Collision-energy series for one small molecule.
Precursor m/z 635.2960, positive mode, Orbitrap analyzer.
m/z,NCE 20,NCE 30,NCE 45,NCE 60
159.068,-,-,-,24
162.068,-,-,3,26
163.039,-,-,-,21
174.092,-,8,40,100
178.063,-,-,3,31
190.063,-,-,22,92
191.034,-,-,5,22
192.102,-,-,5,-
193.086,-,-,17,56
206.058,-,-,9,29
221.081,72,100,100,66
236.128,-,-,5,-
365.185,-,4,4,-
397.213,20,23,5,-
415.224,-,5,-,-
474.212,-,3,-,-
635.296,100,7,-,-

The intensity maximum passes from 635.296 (C35H43N2O9+) at low energy to 174.092 (C11H12NO+) at high energy.
adduct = [M+H]+
fragments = 397.213 C23H29N2O4+; 221.081 C12H13O4+; 206.058 C11H10O4+; 193.086 C11H13O3+; 191.034 C10H7O4+; 190.063 C11H10O3+; 178.063 C10H10O3+; 174.092 C11H12NO+
formula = C35H42N2O9
np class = Alkaloids > Tryptophan alkaloids > Yohimbine-like alkaloids
smiles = O=C(OC)C1C2CC3c4[nH]c5cc(OC)ccc5c4CCN3CC2CC(OC(=O)C=Cc2cc(OC)c(OC)c(OC)c2)C1OC
name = rescinnamine
main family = Apocynaceae
